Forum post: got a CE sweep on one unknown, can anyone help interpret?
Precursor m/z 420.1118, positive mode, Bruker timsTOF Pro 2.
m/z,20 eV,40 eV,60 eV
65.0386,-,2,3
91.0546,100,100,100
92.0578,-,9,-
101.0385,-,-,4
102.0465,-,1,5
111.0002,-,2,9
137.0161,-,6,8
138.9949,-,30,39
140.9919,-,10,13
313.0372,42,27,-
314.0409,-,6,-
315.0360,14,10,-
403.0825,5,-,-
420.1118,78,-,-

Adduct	[M+H]+
Fragments	313.0372 C16H10ClN2O3+; 91.0546 C7H7+
Formula	C23H18ClN3O3
Smiles	O=C(NCc1ccccc1)c1cccc(OCc2nnc(-c3ccc(Cl)cc3)o2)c1
